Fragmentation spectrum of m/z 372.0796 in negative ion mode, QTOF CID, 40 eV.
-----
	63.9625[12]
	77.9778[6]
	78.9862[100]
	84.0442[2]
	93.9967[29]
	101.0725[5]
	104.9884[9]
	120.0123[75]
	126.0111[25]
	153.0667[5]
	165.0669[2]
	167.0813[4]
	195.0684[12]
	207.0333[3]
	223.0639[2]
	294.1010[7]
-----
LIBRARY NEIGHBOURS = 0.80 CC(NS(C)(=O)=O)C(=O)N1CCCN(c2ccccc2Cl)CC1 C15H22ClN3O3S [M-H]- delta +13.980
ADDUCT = [M-H]-
CANDIDATE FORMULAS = C15H20ClN3O4S (+1.5 ppm), C8H20ClF3N5O4P (-6.6 ppm), C13H19ClF3N3O2S (+8.1 ppm); 137 CHNOPSFCl formulas within 10 ppm
FORMULA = C15H20ClN3O4S
FRAGMENTS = 294.1010 C14H17ClN3O2-, 195.0684 C10H12ClN2-, 126.0111 C6H5ClN-, 120.0123 C3H6NO2S-, 93.9967 CH4NO2S-, 78.9862 CH3O2S-, 77.9778 CH2O2S-, 63.9625 O2S-
SMILES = CC(NS(C)(=O)=O)C(=O)N(C)C1CCN(c2ccccc2Cl)C1=O
